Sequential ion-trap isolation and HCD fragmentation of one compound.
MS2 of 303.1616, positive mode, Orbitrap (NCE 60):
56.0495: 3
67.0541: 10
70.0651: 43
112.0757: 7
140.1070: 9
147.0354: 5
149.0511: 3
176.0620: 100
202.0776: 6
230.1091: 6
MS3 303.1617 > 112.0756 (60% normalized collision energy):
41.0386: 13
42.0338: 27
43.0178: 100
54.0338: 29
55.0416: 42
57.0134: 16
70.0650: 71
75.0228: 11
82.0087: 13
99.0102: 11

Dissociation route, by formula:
C16H20FN4O+ -(C10H10FN3)-> C6H10NO+
Fragmented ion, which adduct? [M+H]+. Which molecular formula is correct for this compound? C16H19FN4O. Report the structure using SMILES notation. CC(=O)N(C)C1CCN(c2ncnc3cc(F)ccc23)CC1.
